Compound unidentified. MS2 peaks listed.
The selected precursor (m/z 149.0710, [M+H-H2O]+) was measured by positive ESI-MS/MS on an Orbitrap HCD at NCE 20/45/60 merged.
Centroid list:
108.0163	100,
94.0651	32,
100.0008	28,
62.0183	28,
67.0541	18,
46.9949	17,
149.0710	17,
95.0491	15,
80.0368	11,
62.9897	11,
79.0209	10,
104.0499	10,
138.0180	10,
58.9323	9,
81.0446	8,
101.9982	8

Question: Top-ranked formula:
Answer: C8H10N2O2
Question: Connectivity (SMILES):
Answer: O=C(O)c1ncn2c1CCCC2
